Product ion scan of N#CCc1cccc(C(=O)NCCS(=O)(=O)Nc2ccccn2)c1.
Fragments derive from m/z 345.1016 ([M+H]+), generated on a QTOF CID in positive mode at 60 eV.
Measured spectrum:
**large [>30%]** 116.050 [C8H6N+] / 144.045 [C9H6NO+]
**medium [5-30%]** 78.034 [C5H4N+] / 89.039 [C7H5+] / 95.061 [C5H7N2+]
**small [<5%]** 94.053 [C5H6N2+] / 187.087 [C11H11N2O+]
Collision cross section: 176.5
